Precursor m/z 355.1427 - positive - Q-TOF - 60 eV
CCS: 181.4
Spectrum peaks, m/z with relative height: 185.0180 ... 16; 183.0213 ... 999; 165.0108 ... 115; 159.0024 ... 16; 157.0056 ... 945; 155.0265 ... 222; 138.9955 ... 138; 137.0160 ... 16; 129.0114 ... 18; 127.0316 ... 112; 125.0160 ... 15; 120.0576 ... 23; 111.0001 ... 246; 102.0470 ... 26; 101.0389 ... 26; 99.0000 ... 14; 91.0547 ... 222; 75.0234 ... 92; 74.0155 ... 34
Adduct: [M+H]+
Formula: C17H23ClN2O4
Smiles: CNC(=O)C1(COC)CCCN1Cc1cc2c(cc1Cl)OCCO2
